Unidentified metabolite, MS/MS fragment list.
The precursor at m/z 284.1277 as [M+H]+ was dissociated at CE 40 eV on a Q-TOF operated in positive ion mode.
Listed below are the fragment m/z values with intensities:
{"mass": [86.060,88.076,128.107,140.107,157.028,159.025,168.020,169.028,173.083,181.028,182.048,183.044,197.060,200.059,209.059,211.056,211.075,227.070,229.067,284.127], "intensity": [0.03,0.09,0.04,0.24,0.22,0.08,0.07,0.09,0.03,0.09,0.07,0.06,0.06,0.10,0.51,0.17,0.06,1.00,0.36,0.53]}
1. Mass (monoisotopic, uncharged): 283.1200
2. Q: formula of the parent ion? C12H19ClN5O+
3. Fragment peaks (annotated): 227.070 C9H12ClN4O+, 209.059 C9H10ClN4+, 140.107 C8H14NO+
4. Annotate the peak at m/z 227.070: C9H12ClN4O+
5. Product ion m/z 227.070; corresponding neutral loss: C3H7N
6. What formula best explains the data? C12H18ClN5O
7. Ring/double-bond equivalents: 6
8. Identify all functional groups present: tertiary amine, aniline nitrogen, piperidine, morpholine, pyrimidine, aryl chloride
9. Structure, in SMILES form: CN1CCOC2CCN(c3ncnc(N)c3Cl)CC21
10. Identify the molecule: 5-chloro-6-{4-methyl-octahydro-2H-pyrido[4,3-b][1,4]oxazin-6-yl}pyrimidin-4-amine
